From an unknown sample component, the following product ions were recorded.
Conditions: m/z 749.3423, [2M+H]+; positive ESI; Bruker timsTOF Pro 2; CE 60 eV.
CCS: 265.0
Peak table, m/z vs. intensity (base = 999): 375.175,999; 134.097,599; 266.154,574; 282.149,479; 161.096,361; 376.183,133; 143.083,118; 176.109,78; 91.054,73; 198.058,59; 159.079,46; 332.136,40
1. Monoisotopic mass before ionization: 374.1664
2. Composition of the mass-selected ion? C40H53N4O6S2+
3. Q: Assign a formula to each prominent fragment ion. 266.154 C18H20NO+, 198.058 C9H12NO2S+, 161.096 C11H13O+, 159.079 C11H11O+, 134.097 C9H12N+, 91.054 C7H7+
4. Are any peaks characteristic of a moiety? 91.054 = benzyl/tropylium
5. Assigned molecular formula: C20H26N2O3S
6. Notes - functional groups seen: amide, sulfonamide, benzene ring
7. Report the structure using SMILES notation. c1cc(S(=O)(=O)N(C)C)ccc1CNC(=O)c1ccccc1CC(C)C
